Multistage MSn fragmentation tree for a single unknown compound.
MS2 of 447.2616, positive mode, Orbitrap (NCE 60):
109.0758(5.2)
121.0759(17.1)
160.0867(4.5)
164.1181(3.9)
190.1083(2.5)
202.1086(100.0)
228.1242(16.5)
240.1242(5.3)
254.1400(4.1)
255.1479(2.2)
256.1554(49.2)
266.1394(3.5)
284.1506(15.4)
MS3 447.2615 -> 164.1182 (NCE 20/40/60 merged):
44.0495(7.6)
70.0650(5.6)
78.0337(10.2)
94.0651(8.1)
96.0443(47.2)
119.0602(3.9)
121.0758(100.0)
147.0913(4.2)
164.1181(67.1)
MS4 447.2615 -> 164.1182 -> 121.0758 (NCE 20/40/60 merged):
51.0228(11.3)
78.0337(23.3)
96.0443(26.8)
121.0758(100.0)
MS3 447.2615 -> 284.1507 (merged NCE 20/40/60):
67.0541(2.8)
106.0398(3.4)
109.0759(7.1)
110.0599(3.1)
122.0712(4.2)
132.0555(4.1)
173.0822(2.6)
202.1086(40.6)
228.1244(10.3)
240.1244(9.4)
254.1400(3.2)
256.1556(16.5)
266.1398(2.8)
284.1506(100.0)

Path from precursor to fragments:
C24H31N8O+ -(C15H17N5O)-> C9H14N3+ -(C2H5N)-> C7H9N2+
C24H31N8O+ -(C9H13N3)-> C15H18N5O+
Adduct	[M+H]+
Formula	C24H30N8O
Smiles	Cc1cc(C)n(-c2ccnc(N3CCC(C(=O)N4CCN(c5ccccn5)CC4)CC3)n2)n1
